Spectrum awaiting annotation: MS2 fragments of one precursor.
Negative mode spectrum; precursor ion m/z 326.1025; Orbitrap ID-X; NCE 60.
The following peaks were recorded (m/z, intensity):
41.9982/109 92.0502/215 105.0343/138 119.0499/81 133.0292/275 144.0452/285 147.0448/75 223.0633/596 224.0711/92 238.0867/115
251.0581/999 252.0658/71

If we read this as [M-H]-, the neutral should be 326.1025 + 1.0073 = 327.1098 Da.
We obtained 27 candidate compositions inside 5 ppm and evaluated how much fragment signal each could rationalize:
C13H18ClN5O3 -0.1 ppm, 100%
C12H18N5O4P +0.4 ppm, 100%
C18H17NO5 -2.7 ppm, 100%
Candidate C18H17NO5 preferred (-2.7 ppm, RDBE 11); candidates such as C13H18ClN5O3 achieve the same coverage only with more heteroatom kinds.
So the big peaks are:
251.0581 C15H9NO3-, loss of C3H7O2
144.0452 C9H6NO-, loss of C9H10O4
133.0292 C8H5O2-, loss of C10H11NO3
105.0343 C7H5O-, loss of C11H11NO4
92.0502 C6H6N-, loss of C12H10O5
Record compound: tranilast [C18H17NO5] COc1ccc(C=CC(=O)Nc2ccccc2C(=O)O)cc1OC
Why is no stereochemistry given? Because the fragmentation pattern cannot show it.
